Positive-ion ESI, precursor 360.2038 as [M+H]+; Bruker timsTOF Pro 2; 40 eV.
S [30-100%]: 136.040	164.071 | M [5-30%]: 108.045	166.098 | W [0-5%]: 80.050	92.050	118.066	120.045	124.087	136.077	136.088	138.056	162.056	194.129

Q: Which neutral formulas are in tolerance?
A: C15H26FN5O4 (-1.0 ppm), C17H33Cl2F2N (+2.0 ppm), C18H25N5O3 (+2.2 ppm), C16H27F2N5S (+2.8 ppm); 39 CHNOPSFCl formulas within 10 ppm
Q: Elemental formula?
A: C18H25N5O3
Q: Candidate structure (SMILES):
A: CCOc1nc(C)ccc1C(=O)N(C)CC1OCCC1c1nc(C)n[nH]1
Q: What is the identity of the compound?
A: 2-ethoxy-N,6-dimethyl-N-{[(2S,3S)-3-(3-methyl-1H-1,2,4-triazol-5-yl)oxolan-2-yl]methyl}pyridine-3-carboxamide
